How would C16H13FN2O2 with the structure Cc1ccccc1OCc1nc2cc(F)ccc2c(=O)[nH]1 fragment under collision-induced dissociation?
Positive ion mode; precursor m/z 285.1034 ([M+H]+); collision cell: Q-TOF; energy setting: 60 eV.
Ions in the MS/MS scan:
mass:
178.0537,177.0465,163.0306,151.0436,150.0586,149.0513,148.0261,147.0356,138.0354,137.0275,136.0415,122.0405,120.0245,110.0403,110.0165,109.0324,100.0185,95.0293,90.0343,83.0294
Relative intensity:
156,88,80,69,110,190,110,92,1000,296,52,165,152,366,261,81,61,51,70,123
Collision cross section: 164.6
